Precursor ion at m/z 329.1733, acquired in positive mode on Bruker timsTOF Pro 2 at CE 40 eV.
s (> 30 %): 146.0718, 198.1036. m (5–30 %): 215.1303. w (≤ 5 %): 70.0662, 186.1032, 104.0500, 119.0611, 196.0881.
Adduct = [M+H]+
Neutral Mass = 328.1648
Formula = C16H20N6O2
Rdbe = 10
Groups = amide, urea, benzene ring, pyrrolidine
Smiles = NC(=O)NC(C)C(=O)N1CCCC1c1nc(-c2ccccc2)n[nH]1
